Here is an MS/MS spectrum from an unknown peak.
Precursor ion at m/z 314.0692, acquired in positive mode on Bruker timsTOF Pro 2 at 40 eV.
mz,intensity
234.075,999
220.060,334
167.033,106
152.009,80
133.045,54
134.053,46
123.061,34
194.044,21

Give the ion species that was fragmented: [M+H]+
Formula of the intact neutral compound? C14H16FNO2S2
Propose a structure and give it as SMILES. C(C)(C)(c1nc(-c2ccc(F)cc2)c(C)s1)S(C)(=O)=O
